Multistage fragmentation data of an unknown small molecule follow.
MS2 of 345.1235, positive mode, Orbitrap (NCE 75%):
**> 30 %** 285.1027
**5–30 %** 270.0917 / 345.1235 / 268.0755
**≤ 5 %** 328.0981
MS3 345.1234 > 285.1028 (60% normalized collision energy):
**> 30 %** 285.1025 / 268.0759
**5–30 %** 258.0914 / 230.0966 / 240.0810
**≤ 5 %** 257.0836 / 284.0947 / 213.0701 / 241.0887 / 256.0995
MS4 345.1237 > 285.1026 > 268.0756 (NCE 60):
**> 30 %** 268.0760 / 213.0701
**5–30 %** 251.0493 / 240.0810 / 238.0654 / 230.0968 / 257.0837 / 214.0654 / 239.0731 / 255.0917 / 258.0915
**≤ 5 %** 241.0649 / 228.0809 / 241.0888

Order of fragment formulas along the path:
C21H17N2O3+ -(C2H4O2)-> C19H13N2O+ -(H3N)-> C19H10NO+
Which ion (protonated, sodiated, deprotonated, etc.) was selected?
[M+H]+
Determine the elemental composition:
C21H16N2O3
What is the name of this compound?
Rhodamine 123 free base
Structure, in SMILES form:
COC(=O)c1ccccc1-c1c2ccc(=N)cc-2oc2cc(N)ccc12
